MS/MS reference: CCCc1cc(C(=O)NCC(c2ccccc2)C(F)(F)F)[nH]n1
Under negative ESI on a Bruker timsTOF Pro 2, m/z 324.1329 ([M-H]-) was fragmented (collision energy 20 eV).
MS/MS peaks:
LARGE [over 30%]: m/z 152.083
MEDIUM [5 to 30%]: m/z 264.115, 284.121
SMALL [up to 5%]: m/z 109.077, 134.072, 159.042, 164.083
CCS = 244.1
